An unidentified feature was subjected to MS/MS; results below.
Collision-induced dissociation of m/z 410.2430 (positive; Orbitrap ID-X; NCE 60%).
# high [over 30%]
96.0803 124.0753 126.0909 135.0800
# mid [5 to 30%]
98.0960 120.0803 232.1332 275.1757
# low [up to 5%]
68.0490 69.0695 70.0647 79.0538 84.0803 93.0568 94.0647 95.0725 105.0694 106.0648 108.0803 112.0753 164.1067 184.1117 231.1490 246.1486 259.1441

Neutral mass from [M+H]+: 410.2430 - 1.0073 = 409.2357 Da.
29 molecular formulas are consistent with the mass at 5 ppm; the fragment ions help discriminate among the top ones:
C19H32ClN7O +0.1 ppm, 100%
C18H32N7O2P +0.5 ppm, 100%
C14H29F2N9O3 -1.0 ppm, 100%
C17H28FN9O2 +1.8 ppm, 100%
C24H31N3O3 -2.0 ppm, 100%
Coverage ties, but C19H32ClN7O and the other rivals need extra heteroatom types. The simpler C24H31N3O3 is right (-2.0 ppm; RDBE 11).
Fragment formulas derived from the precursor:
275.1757 C16H23N2O2+, loss of C8H9NO
232.1332 C14H18NO2+, loss of C10H14N2O
135.0800 C9H11O+, loss of C15H21N3O2
126.0909 C7H12NO+, loss of C17H20N2O2
124.0753 C7H10NO+, loss of C17H22N2O2
120.0803 C8H10N+, loss of C16H22N2O3
105.0694 C8H9+, loss of C16H23N3O3
98.0960 C6H12N+, loss of C18H20N2O3
96.0803 C6H10N+, loss of C18H22N2O3
The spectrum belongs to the C24H31N3O3 compound COc1ccc(CCNC(=O)C2CCN(CC(=O)Nc3ccc(C)cc3)CC2)cc1.
